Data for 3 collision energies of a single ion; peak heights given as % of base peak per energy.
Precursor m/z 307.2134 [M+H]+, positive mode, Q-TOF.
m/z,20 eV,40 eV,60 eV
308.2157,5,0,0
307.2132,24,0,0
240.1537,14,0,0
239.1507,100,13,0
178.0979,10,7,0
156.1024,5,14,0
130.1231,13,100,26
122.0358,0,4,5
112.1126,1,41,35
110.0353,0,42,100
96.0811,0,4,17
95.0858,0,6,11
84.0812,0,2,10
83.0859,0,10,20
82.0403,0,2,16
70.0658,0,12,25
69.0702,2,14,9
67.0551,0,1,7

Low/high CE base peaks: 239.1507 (C11H19N4O2+) / 110.0353 (C4H4N3O+).
Q: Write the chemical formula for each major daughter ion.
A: 239.1507 C11H19N4O2+, 156.1024 C8H14NO2+, 130.1231 C7H16NO+, 112.1126 C7H14N+, 110.0353 C4H4N3O+, 96.0811 C6H10N+, 95.0858 C7H11+, 83.0859 C6H11+
Q: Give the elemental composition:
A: C16H26N4O2
Q: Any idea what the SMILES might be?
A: N1(C(=O)Nc2cnn(C(C)C3CC3)c2)CCC(C)(CO)CC1
